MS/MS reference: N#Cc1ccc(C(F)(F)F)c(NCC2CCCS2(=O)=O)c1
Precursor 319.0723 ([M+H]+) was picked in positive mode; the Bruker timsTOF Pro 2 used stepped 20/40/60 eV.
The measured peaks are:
140.0503 120
167.0608 97
187.0673 392
213.0831 93
279.0608 999 C13H12FN2O2S+
299.0671 644 C13H13F2N2O2S+
